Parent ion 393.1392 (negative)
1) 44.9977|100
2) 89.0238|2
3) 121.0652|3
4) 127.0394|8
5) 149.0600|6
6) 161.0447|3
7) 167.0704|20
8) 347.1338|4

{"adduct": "[M+HCOO]-", "neutral_mass": "348.1420", "formula": "C15H24O9", "fragments": "347.1338 C15H23O9-; 167.0704 C9H11O3-; 149.0600 C9H9O2-; 127.0394 C6H7O3-; 121.0652 C8H9O-; 44.9977 CHO2-", "neutral_losses": "CH2O2 (formic acid from the adduct) to 347.1338", "class": "Prenol lipids", "np_class": "Terpenoids / Monoterpenoids / Iridoids monoterpenoids", "groups": "alcohol; glycoside", "smiles": "CC1(O)CC(O)C2C=COC(OC3OC(CO)C(O)C(O)C3O)C21", "name": "Ajugol", "instrument": "Orbitrap ID-X", "collision_energy": "NCE 30"}
